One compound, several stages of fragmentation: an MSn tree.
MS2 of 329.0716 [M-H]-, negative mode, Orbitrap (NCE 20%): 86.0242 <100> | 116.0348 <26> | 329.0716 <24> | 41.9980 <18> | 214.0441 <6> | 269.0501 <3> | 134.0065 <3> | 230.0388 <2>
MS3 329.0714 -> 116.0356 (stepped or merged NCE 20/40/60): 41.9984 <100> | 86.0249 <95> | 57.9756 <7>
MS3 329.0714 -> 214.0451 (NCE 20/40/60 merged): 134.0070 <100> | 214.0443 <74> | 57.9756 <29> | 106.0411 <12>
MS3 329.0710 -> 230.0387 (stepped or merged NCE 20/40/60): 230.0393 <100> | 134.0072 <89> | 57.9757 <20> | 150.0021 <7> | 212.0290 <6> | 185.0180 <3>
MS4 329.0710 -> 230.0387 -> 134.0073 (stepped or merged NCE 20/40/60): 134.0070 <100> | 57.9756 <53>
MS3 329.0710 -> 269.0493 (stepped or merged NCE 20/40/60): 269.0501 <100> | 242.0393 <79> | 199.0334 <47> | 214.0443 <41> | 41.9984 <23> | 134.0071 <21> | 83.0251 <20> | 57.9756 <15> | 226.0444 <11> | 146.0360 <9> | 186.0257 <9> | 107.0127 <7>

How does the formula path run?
C15H13N4O3S- -(C11H7N3S)-> C4H6NO3-
C15H13N4O3S- -(C4H5NO3)-> C11H8N3S-
C15H13N4O3S- -(C2H4O2)-> C13H9N4OS-
{"formula": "C15H14N4O3S", "smiles": "c1cccc2sc(-c3nccnc3C(=O)NC(CO)CO)nc12"}
